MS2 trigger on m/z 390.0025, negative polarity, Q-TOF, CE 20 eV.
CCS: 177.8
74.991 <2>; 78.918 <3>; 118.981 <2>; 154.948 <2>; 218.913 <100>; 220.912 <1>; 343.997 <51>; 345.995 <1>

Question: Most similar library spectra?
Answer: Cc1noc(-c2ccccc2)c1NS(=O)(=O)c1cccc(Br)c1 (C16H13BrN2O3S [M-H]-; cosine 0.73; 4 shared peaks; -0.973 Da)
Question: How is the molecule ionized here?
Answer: [M+HCOO]-
Question: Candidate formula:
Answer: C13H16BrNO3S
Question: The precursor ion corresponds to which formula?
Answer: C14H17BrNO5S-
Question: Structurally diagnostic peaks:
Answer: 78.918 = bromide
Question: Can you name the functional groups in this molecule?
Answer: amide, sulfone, benzene ring, aryl bromide
Question: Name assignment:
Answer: 3-(3-bromobenzenesulfonyl)-N-(2-methylprop-2-en-1-yl)propanamide
Question: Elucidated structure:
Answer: C=C(C)CNC(=O)CCS(=O)(=O)c1cccc(Br)c1
